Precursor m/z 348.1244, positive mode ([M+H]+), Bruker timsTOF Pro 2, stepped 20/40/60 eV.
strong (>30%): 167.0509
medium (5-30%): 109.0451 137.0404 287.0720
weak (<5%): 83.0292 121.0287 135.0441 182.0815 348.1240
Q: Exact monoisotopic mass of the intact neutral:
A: 347.1169
Q: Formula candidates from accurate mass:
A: C18H18FNO5 (+0.6 ppm), C11H26NO7PS (+1.0 ppm), C12H16F3N7S (+9.0 ppm); 76 CHNOPSFCl formulas within 10 ppm
Q: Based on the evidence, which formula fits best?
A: C18H18FNO5
Q: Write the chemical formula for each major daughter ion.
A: 287.0720 C16H12FO4+, 167.0509 C9H8FO2+, 137.0404 C8H6FO+, 121.0287 C7H5O2+, 109.0451 C7H6F+
Q: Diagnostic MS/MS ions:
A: 109.0451 = fluorobenzyl
Q: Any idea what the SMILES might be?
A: COC(=O)c1cc(F)ccc1COc1ccc(C(=O)NCCO)cc1
